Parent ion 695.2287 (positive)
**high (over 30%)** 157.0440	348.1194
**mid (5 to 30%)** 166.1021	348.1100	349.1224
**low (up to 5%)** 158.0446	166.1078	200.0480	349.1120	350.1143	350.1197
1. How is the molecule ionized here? [2M+H]+
2. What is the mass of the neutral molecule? 347.1104
3. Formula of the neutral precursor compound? C17H18FN3O2S
4. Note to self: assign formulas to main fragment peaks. 166.1021 C10H13FN+
5. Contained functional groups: urea, benzene ring, thiazole, aryl fluoride
6. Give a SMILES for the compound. O=C(NCC1(c2cccc(F)c2)CC1)Nc1nc2c(s1)COCC2
7. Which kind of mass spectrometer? Bruker timsTOF Pro 2
8. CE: 40 eV
9. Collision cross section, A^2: 255.6
